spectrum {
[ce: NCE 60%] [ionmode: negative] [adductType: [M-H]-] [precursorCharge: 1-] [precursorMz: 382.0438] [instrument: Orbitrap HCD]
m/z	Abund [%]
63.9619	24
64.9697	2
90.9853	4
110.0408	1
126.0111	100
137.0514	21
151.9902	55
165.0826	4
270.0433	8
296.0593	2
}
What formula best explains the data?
C16H15ClFN3O3S
Identify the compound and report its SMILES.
O=C(Cc1ccc(Cl)cn1)Nc1cc(N2CCCS2(=O)=O)ccc1F
